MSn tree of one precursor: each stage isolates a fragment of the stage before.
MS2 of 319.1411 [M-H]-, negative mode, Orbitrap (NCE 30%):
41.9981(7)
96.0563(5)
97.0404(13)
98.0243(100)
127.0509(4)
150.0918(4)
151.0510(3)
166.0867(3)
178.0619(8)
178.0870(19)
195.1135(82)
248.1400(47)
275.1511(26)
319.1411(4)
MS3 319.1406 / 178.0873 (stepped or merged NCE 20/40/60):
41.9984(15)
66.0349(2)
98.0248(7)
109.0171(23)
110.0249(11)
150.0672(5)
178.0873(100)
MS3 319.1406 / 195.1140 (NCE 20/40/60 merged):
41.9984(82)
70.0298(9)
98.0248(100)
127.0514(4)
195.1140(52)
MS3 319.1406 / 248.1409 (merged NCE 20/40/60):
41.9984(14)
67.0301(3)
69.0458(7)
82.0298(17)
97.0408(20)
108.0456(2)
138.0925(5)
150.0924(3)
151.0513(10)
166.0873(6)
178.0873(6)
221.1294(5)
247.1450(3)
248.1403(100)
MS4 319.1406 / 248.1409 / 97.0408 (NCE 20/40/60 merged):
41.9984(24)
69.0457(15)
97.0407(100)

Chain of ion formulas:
C15H19N4O4-, minus C5H7N3O2 gives C10H12NO2-
C15H19N4O4-, minus C5H4N2O2 gives C10H15N2O2-
{"formula": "C15H20N4O4", "smiles": "O=C(O)Cn1cc(NC(=O)C2CC(=O)N(C3CCCC3)C2)cn1"}
